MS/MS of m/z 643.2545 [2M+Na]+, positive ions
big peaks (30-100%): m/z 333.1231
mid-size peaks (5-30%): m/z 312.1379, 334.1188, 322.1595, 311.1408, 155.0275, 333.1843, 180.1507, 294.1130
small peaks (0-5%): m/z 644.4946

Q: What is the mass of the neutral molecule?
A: 310.1317
Q: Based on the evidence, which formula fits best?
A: C18H18N2O3
Q: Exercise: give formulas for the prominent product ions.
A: 294.1130 C18H16NO3+
Q: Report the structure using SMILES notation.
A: CC1Oc2c(C(=O)Nc3cccc(C(N)=O)c3)cccc2C1C
Q: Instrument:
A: Bruker timsTOF Pro 2
Q: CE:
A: 20/40/60 eV combined
Q: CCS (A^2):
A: 245.2
